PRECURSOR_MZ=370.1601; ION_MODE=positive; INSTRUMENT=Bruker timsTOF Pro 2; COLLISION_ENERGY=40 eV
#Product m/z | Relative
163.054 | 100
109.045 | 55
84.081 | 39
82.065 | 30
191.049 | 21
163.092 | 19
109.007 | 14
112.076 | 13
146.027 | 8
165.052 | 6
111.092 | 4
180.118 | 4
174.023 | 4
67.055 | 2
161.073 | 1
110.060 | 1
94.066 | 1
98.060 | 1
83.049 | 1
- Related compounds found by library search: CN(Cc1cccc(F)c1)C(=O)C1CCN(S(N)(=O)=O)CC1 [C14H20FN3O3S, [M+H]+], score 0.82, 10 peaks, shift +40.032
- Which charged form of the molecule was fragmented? [M+H]+
- Write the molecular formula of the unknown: C17H24FN3O3S
- Product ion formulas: 163.092 C11H12F+, 146.027 C5H8NO2S+, 112.076 C6H10NO+, 111.092 C6H11N2+, 109.045 C7H6F+, 109.007 CH5N2O2S+, 84.081 C5H10N+, 82.065 C5H8N+
- Functional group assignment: amide, sulfonamide, benzene ring, piperidine, aryl fluoride
- SMILES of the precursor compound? NS(=O)(=O)N1CCC(C(=O)NC2CCC(c3ccc(F)cc3)C2)CC1
